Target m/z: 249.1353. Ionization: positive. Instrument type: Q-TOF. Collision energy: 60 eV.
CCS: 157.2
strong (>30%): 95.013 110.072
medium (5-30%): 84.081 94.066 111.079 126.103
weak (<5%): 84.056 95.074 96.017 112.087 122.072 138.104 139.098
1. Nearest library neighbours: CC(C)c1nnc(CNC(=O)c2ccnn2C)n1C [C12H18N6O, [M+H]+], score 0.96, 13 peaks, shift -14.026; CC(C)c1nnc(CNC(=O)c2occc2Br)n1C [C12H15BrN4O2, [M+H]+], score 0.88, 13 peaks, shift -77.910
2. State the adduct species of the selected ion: [M+H]+
3. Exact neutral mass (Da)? 248.1273
4. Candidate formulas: C9H17FN4O3 (-1.8 ppm), C12H16N4O2 (+2.8 ppm), C12H24OS2 (+4.7 ppm), C7H17ClN8 (+6.3 ppm); 8 CHNOPSFCl formulas within 10 ppm
5. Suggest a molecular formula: C12H16N4O2
6. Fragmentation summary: 126.103 C6H12N3+; 122.072 C6H8N3+; 112.087 C5H10N3+; 110.072 C5H8N3+; 95.013 C5H3O2+
7. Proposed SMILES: c1(C(C)C)nnc(CNC(=O)c2ccco2)n1C
